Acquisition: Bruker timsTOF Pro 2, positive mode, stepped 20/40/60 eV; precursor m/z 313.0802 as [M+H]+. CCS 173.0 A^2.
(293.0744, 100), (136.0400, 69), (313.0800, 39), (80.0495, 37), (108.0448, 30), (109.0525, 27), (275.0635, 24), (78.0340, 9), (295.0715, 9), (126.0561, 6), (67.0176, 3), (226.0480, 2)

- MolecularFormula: C14H11F3N2O3
- Give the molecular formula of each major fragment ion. 293.0744 C14H11F2N2O3+; 108.0448 C6H6NO+; 80.0495 C5H6N+
- Degree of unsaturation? 9
- In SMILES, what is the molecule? Cn1ccc(C(=O)Nc2cc(C(F)(F)F)ccc2O)cc1=O
